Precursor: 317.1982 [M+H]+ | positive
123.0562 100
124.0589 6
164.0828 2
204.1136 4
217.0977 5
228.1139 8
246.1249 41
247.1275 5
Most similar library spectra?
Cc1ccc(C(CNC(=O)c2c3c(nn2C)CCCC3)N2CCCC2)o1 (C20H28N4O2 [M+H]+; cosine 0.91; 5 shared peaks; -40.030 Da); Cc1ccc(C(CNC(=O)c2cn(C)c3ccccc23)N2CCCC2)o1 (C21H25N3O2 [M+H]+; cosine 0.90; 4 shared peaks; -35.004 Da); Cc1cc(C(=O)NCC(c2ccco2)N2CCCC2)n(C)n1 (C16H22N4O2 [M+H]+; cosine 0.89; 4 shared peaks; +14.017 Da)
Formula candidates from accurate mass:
C9H26ClFN8O (+2.2 ppm), C16H29ClN2O2 (-2.6 ppm), C17H24N4O2 (+3.2 ppm), C12H24F4N4O (+7.3 ppm); 19 CHNOPSFCl formulas within 10 ppm
Provide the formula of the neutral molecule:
C17H24N4O2
Which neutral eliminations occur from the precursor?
C4H9N (pyrrolidine) to 246.1249
Total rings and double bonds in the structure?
8
Annotation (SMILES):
Cc1ccc(C(CNC(=O)c2nn(C)cc2C)N2CCCC2)o1
Record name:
1,4-dimethyl-N-[2-(5-methylfuran-2-yl)-2-(pyrrolidin-1-yl)ethyl]-1H-pyrazole-3-carboxamide
Instrument:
Bruker timsTOF Pro 2
CE:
stepped 20/40/60 eV
CCS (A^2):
178.5
